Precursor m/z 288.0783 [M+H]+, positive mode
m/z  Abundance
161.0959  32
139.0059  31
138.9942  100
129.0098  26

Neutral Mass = 287.0713
Formula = C16H14ClNO2
Instrument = Orbitrap ID-X
Collision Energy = NCE 60%
